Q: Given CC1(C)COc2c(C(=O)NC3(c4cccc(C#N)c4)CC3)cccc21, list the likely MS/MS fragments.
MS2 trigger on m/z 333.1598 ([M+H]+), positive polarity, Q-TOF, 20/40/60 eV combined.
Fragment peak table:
- 77.039=3 C6H5+
- 91.055=4 C7H7+
- 105.034=8 C7H5O+
- 133.029=33 C8H5O2+
- 147.045=3
- 175.077=100 C11H11O2+
Ion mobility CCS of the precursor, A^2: 188.0
